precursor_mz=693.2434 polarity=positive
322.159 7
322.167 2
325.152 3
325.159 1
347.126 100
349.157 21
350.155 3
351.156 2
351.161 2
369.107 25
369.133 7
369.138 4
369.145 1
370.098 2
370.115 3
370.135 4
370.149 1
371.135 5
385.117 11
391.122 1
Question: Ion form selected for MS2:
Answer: [2M+H]+
Question: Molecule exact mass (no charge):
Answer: 346.1178
Question: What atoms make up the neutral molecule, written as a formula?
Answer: C18H14N6O2
Question: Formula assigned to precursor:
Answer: C36H29N12O4+
Question: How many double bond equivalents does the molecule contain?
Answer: 15
Question: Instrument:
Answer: Bruker timsTOF Pro 2
Question: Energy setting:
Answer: 20 eV
Question: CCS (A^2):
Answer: 262.8
